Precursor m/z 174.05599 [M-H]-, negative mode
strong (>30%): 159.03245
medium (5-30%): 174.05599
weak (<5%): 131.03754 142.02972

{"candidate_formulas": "C10H9NO2 (-0.4 ppm), C5H10ClN5 (+4.5 ppm)", "formula": "C10H9NO2", "smiles": "COc1c[nH]c(=O)c2ccccc12", "name": "4-methoxy-2h-isoquinolin-1-one", "instrument": "Orbitrap ID-X", "collision_energy": "merged NCE 20/30/60"}
